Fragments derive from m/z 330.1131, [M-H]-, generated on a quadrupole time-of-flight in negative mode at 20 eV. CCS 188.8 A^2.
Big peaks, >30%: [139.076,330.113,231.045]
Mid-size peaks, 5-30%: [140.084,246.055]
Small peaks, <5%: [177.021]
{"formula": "C16H18ClN5O", "groups": "benzene ring; pyrazole; aryl chloride", "smiles": "CCCCc1nnc(NCc2cnn(-c3ccc(Cl)cc3)c2)o1"}
